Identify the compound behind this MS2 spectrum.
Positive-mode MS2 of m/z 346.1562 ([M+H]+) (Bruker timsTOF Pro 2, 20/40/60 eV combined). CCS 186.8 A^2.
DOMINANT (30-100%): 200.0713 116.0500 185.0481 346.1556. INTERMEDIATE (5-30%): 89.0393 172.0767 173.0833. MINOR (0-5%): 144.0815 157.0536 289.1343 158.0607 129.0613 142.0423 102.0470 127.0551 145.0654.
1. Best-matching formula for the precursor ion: C21H20N3O2+
2. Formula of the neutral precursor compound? C21H19N3O2
3. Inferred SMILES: COc1ccccc1-c1c[nH]cc1C(=O)N(C)Cc1ccc(C#N)cc1
